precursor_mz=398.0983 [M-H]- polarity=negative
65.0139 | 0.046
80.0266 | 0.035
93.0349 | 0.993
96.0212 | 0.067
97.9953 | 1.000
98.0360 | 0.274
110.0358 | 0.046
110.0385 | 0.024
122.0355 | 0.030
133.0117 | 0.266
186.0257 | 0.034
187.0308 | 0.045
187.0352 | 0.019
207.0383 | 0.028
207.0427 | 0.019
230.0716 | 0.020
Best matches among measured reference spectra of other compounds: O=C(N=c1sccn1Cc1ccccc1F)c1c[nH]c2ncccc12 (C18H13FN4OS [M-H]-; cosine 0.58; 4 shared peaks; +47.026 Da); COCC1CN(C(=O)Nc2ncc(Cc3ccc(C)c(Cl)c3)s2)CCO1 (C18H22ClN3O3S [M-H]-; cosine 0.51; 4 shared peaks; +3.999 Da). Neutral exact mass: 399.1053. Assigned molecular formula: C20H18FN3O3S. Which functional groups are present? amide; benzene ring; thiazole; aryl fluoride. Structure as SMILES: c1cccc(F)c1Cc1cnc(NC(=O)CNC(=O)COc2ccccc2)s1. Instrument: Bruker timsTOF Pro 2. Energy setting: 60 eV. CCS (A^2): 199.9.
